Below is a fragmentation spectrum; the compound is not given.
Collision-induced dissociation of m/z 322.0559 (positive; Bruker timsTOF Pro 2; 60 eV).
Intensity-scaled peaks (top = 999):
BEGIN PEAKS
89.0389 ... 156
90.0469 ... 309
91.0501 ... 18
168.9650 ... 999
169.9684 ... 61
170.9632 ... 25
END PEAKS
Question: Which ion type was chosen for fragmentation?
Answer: [M+H]+
Question: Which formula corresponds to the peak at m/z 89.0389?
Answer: C7H5+
Question: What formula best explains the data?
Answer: C14H16BrN3O
Question: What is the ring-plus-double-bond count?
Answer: 8
Question: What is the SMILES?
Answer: Cc1nnc(CN(Cc2cccc(Br)c2)C2CC2)o1
